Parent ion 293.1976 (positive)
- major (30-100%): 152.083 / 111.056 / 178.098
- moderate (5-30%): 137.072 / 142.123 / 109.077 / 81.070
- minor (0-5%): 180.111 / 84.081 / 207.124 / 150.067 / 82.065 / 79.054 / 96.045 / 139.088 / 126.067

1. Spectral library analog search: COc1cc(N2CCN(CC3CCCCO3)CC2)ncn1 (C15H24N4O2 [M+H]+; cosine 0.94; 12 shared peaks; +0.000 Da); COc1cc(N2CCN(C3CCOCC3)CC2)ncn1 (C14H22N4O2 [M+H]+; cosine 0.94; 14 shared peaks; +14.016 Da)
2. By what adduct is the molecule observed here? [M+H]+
3. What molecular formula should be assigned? C15H24N4O2
4. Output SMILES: COc1cc(N2CCN(CCC3CCCO3)CC2)ncn1
5. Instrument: Bruker timsTOF Pro 2
6. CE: 40 eV
7. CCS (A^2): 172.3
